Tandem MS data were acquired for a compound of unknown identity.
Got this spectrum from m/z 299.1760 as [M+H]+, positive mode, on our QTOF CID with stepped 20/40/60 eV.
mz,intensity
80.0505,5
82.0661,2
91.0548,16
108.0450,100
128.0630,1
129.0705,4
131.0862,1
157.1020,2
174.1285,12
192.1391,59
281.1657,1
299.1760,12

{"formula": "C18H22N2O2", "groups": "amide, alcohol, benzene ring, pyrrolidine", "smiles": "Cc1[nH]ccc1C(=O)N1CCCC1(CO)Cc1ccccc1"}
